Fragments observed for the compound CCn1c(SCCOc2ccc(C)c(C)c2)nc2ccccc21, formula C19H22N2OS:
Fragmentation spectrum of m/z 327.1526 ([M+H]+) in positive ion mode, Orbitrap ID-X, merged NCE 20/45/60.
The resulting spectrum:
> [79.0540,6]
> [91.0540,5]
> [93.0697,3]
> [103.0540,3]
> [105.0696,18]
> [119.0601,8]
> [121.1010,14]
> [123.0802,3]
> [131.0853,3]
> [133.0758,3]
> [134.0724,3]
> [149.0959,14]
> [150.0244,13]
> [151.0322,10]
> [177.0479,27]
> [178.0558,20]
> [179.0636,25]
> [205.0794,15]
> [327.1524,100]
